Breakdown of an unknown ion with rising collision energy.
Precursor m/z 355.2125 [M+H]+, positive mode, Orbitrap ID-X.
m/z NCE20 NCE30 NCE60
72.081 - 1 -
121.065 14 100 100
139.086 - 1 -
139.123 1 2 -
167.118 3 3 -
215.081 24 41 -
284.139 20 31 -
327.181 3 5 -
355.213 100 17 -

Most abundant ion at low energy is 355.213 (C20H27N4O2+); at high energy it is 121.065 (C8H9O+).
1. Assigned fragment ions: 284.139 C16H18N3O2+, 215.081 C12H11N2O2+, 121.065 C8H9O+
2. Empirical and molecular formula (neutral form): C20H26N4O2
3. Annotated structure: c1(C(=O)N2CCC(N3CCCC3)C2)cnn(Cc2ccc(OC)cc2)c1
